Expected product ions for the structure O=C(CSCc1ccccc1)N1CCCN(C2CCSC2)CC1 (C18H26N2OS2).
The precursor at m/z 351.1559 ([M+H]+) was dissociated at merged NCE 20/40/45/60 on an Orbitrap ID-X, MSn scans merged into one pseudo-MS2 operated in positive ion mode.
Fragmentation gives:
351.1555 100 C18H27N2OS2+
265.1368 10 C14H21N2OS+
227.1214 2 C11H19N2OS+
222.0948 9 C12H16NOS+
187.1264 13 C9H19N2S+
158.0634 4 C7H12NOS+
130.0685 4 C6H12NS+
102.0371 2 C4H8NS+
101.1072 10 C5H13N2+
91.0540 99 C7H7+
87.0261 86 C4H7S+
85.0104 6 C4H5S+
65.0385 22 C5H5+
63.0229 3 C5H3+
58.9948 2 C2H3S+
58.0650 5 C3H8N+
53.0384 2 C4H5+
51.0229 2 C4H3+
44.9792 11 CHS+
